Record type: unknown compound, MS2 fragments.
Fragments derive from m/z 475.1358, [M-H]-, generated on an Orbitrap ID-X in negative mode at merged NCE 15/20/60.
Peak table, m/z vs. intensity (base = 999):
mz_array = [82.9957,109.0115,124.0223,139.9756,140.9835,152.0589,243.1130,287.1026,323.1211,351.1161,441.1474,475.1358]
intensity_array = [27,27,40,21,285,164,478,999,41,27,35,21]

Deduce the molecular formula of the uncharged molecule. C23H28N2O5S2. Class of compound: Carboxylic acids and derivatives / Amino acids, peptides, and analogues. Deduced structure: C1SC(c2cccs2)CN(CC(=O)O)C(=O)C1NC(CCc1ccccc1)C(=O)OCC. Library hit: Temocapril.
